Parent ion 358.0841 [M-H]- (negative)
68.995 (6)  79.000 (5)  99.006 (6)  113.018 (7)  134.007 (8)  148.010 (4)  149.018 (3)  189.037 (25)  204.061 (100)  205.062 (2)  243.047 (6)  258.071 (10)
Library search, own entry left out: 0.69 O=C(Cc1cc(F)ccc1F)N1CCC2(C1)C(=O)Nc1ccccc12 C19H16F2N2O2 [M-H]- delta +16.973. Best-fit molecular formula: C15H16F3N3O2S. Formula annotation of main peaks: 258.071 C13H12N3OS-, 204.061 C10H10N3S-, 134.007 C7H4NS-, 113.018 C4H5N2S-, 79.000 C2HF2O-, 68.995 CF3-. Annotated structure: FC(F)(F)COC(C)C(=O)Nc1ccccc1Sc1nccn1C. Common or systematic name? N-{2-[(1-methyl-1H-imidazol-2-yl)sulfanyl]phenyl}-2-(2,2,2-trifluoroethoxy)propanamide. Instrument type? Bruker timsTOF Pro 2. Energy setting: 40 eV. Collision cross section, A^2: 177.3.
